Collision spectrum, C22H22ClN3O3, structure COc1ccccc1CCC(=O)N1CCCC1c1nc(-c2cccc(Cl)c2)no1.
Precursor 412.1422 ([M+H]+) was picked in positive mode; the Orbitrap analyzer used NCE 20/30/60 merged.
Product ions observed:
{70.0649, 100}; {91.0539, 13}; {93.0695, 7}; {105.0695, 4}; {109.0644, 6}; {119.0600, 4}; {121.0645, 63}; {135.0802, 16}; {163.0752, 14}; {250.0739, 51};
{412.1415, 19}
